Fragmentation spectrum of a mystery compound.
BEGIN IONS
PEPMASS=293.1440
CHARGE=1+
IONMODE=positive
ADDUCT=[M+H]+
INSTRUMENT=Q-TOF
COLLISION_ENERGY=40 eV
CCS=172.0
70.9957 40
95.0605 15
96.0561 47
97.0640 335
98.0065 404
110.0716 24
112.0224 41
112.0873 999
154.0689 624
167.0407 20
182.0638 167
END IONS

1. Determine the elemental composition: C14H20N4OS
2. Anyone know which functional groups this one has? amide; pyrazole; thiazole
3. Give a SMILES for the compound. n1c(CC(=O)N(C)c2ccn(C)n2)csc1C(C)(C)C
